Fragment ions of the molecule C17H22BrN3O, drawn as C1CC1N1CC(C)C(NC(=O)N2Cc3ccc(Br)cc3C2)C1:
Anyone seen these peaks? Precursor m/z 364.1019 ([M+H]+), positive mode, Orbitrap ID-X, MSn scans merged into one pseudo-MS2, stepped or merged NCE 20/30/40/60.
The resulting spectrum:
Tall (over 30%) | 124.1121 167.1180 364.1015
Medium (5 to 30%) | 94.0651 117.0574 122.0964 125.0709 223.9710
